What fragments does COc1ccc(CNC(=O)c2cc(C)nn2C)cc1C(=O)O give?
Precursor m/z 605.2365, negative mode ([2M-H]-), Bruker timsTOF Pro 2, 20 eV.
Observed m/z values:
- abundant, > 30 %: 302.115 [C15H16N3O4-]
- less abundant, 5–30 %: 258.125 [C14H16N3O2-]
- low abundance, ≤ 5 %: 138.067 [C6H8N3O-]
